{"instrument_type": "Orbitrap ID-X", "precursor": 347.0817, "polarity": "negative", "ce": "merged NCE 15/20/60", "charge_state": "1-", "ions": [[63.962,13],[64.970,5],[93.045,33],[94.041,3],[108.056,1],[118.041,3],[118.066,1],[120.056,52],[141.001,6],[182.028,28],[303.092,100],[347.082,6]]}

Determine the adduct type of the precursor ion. [M-H]-. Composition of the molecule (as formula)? C15H16N4O4S. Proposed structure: O=C(O)c1ccccc1S(=O)(=O)N1CCN(c2cnccn2)CC1.
